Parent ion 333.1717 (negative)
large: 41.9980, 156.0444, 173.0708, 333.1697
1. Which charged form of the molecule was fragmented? [M-H]-
2. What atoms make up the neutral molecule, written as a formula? C20H22N4O
3. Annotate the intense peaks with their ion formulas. 41.9980 CNO-
4. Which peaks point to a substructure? 41.9980 = cyanate
5. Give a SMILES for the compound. N#Cc1ccc(CCC(=O)NCC2CCCN2c2ccccn2)cc1
6. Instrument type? Orbitrap ID-X
7. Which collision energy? 30% (normalized)
